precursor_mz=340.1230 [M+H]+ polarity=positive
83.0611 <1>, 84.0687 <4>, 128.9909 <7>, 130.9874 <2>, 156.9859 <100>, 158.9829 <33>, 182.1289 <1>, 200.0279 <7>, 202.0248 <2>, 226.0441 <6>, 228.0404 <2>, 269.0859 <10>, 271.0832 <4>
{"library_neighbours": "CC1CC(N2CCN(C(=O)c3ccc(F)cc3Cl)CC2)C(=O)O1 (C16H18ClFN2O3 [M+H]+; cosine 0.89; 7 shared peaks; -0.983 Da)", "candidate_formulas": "C16H19ClFN3O2 (+2.2 ppm), C12H21NO10 (-2.4 ppm), C9H21N7O3S2 (+2.9 ppm), C13H25NO5S2 (-5.0 ppm); 64 CHNOPSFCl formulas within 10 ppm", "formula": "C16H19ClFN3O2", "fragments": "269.0859 C13H15ClFN2O+; 226.0441 C11H10ClFNO+; 200.0279 C9H8ClFNO+; 156.9859 C7H3ClFO+; 128.9909 C6H3ClF+; 84.0687 C4H8N2+", "smiles": "CN1CCC(N2CCN(C(=O)c3ccc(F)cc3Cl)CC2)C1=O", "instrument": "Bruker timsTOF Pro 2", "collision_energy": "40 eV", "ccs": "179.3"}
